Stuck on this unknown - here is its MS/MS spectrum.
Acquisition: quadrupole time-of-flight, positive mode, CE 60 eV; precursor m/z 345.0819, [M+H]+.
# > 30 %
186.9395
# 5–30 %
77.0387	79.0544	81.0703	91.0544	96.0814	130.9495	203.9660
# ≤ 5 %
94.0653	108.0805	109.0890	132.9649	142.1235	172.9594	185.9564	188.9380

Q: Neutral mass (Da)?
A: 344.0736
Q: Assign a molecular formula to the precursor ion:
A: C14H22BrN2O3+
Q: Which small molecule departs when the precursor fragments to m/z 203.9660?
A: C8H15NO
Q: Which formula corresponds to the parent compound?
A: C14H21BrN2O3
Q: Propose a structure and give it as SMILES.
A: C(=O)(NC1(CCO)CCN(C)CC1)c1cc(C)c(Br)o1
